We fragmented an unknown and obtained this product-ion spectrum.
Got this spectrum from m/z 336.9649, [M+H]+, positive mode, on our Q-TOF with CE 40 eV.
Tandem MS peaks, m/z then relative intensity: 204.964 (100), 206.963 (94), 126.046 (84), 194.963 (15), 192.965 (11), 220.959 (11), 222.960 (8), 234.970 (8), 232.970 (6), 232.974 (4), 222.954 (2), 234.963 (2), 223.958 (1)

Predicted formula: C13H9BrN2O2S. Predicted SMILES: O=S(=O)(c1ccc(Br)c2ccccc12)n1cccn1. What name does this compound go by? 1-[(4-bromonaphthalen-1-yl)sulfonyl]-1H-pyrazole.
